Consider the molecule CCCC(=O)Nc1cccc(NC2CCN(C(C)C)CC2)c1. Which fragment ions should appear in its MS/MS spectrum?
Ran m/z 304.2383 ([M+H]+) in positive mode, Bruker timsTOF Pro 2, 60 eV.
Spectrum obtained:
67.055,10 C5H7+; 70.066,5 C4H8N+; 82.066,14 C5H8N+; 84.081,100 C5H10N+; 92.050,11 C6H6N+; 109.076,20 C6H9N2+; 126.128,36 C8H16N+; 135.092,8 C8H11N2+
Ion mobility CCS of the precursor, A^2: 173.5
